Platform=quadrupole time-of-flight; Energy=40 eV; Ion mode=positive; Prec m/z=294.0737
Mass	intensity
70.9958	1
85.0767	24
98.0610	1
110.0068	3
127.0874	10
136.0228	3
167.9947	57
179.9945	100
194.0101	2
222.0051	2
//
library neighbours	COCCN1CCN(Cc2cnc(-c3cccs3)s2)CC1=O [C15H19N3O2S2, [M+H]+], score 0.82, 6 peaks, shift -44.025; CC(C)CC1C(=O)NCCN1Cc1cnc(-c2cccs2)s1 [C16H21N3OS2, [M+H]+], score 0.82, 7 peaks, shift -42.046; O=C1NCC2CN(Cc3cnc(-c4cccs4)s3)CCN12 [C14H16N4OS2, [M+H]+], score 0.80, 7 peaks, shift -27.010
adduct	[M+H]+
formula	C13H15N3OS2
smiles	c1csc(-c2ncc(CN3CCNC(=O)CC3)s2)c1
